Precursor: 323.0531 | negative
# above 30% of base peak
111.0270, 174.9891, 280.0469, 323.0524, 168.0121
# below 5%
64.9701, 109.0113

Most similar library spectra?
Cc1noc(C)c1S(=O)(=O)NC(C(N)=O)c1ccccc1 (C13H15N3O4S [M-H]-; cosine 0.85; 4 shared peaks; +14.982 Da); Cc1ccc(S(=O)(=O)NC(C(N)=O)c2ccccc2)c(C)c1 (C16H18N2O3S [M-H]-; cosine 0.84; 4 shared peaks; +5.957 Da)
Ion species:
[M-H]-
Which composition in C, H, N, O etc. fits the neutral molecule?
C14H16N2O3S2
Q: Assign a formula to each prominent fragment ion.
280.0469 C13H14NO2S2-; 174.9891 C6H7O2S2-; 168.0121 C7H6NO2S-; 111.0270 C6H7S-
Structural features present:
amide; sulfonamide; benzene ring; thiophene
Give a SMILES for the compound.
Cc1cc(S(=O)(=O)NC(C(N)=O)c2ccccc2)c(C)s1
Instrument:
Bruker timsTOF Pro 2
CE:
stepped 20/40/60 eV
Collision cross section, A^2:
169.7
